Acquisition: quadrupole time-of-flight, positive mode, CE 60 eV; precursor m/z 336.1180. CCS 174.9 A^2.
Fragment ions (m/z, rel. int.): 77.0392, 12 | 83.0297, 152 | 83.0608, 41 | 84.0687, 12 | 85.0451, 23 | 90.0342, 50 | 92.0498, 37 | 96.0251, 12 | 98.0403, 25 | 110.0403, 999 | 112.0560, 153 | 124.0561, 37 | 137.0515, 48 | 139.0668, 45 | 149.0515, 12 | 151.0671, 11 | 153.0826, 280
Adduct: [M+H]+
Formula: C16H18FN3O2S
Smiles: O=S(=O)(c1ccccc1)N1CCN(Cc2cncc(F)c2)CC1
